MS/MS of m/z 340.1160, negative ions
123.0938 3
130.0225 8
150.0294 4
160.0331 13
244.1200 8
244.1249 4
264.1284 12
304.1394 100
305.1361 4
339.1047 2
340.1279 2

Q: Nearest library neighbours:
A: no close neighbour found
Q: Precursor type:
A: [M+Cl]-
Q: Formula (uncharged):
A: C12H18F3N5O
Q: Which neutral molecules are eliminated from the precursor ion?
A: ClH (hydrogen chloride) to 304.1394
Q: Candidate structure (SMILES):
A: n1cncn1C(CNC(=O)C1CCNC1CC)C(F)(F)F
Q: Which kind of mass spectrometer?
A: Bruker timsTOF Pro 2
Q: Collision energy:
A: 20 eV
Q: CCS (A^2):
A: 168.2
